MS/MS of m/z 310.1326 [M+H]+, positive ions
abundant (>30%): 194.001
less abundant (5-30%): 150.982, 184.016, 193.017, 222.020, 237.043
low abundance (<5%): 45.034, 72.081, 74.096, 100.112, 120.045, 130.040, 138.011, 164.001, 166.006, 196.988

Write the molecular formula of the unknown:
C15H20ClN3O2
Exercise: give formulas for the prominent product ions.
237.043 C11H10ClN2O2+, 222.020 C10H7ClN2O2+, 194.001 C9H5ClNO2+, 193.017 C9H6ClN2O+, 184.016 C8H7ClNO2+, 166.006 C8H5ClNO+, 150.982 C7H2ClNO+
Enter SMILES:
CCN(CC)CCNC(=O)c1cc(C#N)c(Cl)cc1OC
Instrument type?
Orbitrap ID-X
Energy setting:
NCE 60%
